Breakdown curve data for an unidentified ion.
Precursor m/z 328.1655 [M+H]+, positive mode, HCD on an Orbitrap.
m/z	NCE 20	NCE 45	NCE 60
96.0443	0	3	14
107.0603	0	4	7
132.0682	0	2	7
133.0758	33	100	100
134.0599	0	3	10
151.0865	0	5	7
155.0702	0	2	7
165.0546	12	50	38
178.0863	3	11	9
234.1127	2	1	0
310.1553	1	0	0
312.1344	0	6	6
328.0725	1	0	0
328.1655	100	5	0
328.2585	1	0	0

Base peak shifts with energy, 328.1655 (C18H22N3O3+) first, then 133.0758 (C8H9N2+) at the top of the ramp.
Identify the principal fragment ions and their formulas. 178.0863 C10H12NO2+; 165.0546 C9H9O3+; 133.0758 C8H9N2+; 96.0443 C5H6NO+
What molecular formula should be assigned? C18H21N3O3
Give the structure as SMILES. COc1ccc(C(=O)N(C)C2CN(c3ccccn3)C2)cc1OC
